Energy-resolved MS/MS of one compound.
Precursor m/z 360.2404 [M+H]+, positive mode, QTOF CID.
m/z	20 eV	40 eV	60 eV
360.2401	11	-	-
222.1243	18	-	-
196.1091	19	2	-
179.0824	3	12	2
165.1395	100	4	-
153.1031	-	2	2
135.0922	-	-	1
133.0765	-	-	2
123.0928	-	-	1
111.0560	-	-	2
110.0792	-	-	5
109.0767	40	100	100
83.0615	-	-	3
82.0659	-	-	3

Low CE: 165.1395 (C10H17N2+) most intense. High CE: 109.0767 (C6H9N2+) most intense.
{"fragments": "222.1243 C11H16N3O2+; 196.1091 C9H14N3O2+; 179.0824 C9H11N2O2+; 165.1395 C10H17N2+; 109.0767 C6H9N2+", "formula": "C19H29N5O2", "smiles": "C(C)(NC(=O)C1CCOC1c1nccn1C)c1cn(C(C)(C)C)nc1C"}
